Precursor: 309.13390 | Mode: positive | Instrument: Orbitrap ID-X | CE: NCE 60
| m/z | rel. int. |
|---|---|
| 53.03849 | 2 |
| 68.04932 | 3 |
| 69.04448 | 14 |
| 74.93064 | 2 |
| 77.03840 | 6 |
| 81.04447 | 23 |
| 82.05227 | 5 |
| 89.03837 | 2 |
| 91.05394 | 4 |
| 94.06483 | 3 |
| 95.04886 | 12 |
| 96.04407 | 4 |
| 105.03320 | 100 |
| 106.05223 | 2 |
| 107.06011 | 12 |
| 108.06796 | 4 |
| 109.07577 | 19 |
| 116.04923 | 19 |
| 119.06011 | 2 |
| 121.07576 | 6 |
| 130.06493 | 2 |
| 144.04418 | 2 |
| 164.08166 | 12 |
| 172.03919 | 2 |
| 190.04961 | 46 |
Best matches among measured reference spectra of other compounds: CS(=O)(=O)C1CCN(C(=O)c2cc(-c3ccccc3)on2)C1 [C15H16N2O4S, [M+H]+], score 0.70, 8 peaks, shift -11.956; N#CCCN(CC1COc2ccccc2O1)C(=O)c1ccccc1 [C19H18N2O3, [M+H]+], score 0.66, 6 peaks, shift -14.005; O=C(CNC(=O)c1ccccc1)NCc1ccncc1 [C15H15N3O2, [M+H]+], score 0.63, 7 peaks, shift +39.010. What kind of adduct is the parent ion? [M+H]+. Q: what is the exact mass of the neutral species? 308.1273. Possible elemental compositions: C12H16F4N4O (+1.9 ppm), C17H16N4O2 (-2.3 ppm), C14H22F2O3S (+2.8 ppm), C10H21F4N2O2P (-3.4 ppm); 19 CHNOPSFCl formulas within 5 ppm. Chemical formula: C17H16N4O2. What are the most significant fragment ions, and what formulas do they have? 164.08166 C8H10N3O+, 116.04923 C8H6N+, 109.07577 C6H9N2+, 81.04447 C4H5N2+, 69.04448 C3H5N2+. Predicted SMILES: O=C(c1cc(-c2ccccc2)on1)N1CC(Cn2ccnc2)C1.
